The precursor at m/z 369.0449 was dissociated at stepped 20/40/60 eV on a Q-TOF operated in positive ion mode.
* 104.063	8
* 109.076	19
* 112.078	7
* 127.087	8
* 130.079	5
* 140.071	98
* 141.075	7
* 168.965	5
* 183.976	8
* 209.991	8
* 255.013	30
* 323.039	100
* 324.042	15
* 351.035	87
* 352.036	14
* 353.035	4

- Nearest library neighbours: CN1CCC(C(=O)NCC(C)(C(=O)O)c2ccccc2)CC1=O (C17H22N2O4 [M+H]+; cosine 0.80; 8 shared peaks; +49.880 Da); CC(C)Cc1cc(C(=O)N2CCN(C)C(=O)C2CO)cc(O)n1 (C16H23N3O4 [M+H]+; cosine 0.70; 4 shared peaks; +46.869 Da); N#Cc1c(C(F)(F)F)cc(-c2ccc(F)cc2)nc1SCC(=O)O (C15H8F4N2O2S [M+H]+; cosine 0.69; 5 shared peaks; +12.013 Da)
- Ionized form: [M+H]+
- Mass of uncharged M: 368.0372
- Molecular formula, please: C15H17BrN2O4
- Annotated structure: O=C(O)CCCC(=O)N1CCNC(=O)C1c1ccc(Br)cc1
